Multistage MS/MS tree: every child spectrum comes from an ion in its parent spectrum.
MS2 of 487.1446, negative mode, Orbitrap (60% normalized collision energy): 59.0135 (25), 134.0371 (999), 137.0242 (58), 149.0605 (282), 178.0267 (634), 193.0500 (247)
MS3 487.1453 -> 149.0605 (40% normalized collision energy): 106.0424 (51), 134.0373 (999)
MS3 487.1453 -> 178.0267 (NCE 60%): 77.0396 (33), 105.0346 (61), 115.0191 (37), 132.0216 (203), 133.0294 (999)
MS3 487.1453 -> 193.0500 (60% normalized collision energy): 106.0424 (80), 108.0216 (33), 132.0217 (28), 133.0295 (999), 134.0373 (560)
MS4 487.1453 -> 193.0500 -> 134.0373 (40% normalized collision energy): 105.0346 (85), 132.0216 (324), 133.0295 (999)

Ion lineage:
C21H27O13- -(C12H18O11)-> C9H9O2-
C21H27O13- -(C12H21O9)-> C9H6O4-
C21H27O13- -(C11H18O9)-> C10H9O4- -(C2H3O2)-> C8H6O2-
{"adduct": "[M-H]-", "formula": "C21H28O13", "smiles": "c1c(C=CC(=O)O)ccc(OC2OC(CO)C(O)C(O)C2OC2OCC(O)(CO)C2O)c1OC"}
